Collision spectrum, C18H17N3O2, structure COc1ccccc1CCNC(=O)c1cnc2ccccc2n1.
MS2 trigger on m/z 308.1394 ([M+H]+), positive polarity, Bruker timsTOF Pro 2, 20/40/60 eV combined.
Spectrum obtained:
DOMINANT:
135.081	105.071
INTERMEDIATE:
308.140	77.039	79.054	103.055	129.045	102.034	120.057
MINOR:
91.055
Collision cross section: 171.7
